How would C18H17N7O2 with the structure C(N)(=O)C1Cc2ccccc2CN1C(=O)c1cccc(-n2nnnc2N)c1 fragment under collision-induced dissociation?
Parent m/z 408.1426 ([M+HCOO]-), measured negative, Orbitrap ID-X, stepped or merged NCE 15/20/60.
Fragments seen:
362.136 (76, C18H16N7O2-), 319.120 (999), 302.095 (99), 276.115 (104), 160.052 (78), 142.041 (81), 117.046 (134), 116.038 (110)
